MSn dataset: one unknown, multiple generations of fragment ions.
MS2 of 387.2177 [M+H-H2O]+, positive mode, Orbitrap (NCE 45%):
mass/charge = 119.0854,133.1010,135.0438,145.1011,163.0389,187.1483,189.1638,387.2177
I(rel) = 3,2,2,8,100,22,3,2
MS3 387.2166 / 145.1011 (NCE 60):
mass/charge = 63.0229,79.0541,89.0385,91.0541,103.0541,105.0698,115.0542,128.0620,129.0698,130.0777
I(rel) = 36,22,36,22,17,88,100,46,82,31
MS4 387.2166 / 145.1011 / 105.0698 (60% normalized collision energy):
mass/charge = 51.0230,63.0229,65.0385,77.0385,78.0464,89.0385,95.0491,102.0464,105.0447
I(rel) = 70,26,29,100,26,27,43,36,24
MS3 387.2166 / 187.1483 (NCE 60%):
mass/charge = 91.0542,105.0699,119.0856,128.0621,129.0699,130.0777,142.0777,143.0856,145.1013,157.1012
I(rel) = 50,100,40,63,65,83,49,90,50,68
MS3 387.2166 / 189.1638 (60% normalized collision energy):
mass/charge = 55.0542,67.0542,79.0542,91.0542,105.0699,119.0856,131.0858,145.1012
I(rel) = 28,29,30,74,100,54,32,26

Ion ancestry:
C23H31O5+, minus C12H18O5 gives C11H13+, minus C3H4 gives C8H9+
C23H31O5+, minus C9H12O5 gives C14H19+
C23H31O5+, minus C9H10O5 gives C14H21+
1. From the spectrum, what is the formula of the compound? C23H32O6
2. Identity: Mer NF5003B
3. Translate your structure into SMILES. CC1CCC2C(C)(C)C(O)C(O)CC2(C)C12Cc1c(O)cc(CO)c(C=O)c1O2
4. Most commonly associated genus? Stachybotrys
